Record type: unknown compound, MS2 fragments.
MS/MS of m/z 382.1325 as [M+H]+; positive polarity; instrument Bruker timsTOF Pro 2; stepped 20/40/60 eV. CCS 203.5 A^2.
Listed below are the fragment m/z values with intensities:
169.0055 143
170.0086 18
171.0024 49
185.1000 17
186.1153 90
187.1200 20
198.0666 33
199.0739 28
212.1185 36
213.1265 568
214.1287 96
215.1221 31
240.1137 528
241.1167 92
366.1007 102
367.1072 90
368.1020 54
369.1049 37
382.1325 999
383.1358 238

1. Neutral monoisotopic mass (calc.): 381.1244
2. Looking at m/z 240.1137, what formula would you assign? C14H14N3O+
3. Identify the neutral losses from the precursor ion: CH3 (a methyl radical) to 367.1072
4. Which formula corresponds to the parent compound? C21H20ClN3O2
5. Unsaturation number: 13
6. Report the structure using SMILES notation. COc1cc(Cl)ccc1C(=O)Nc1ccc(-c2cn3c(n2)CCCC3)cc1
7. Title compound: 4-chloro-N-(4-{5H,6H,7H,8H-imidazo[1,2-a]pyridin-2-yl}phenyl)-2-methoxybenzamide
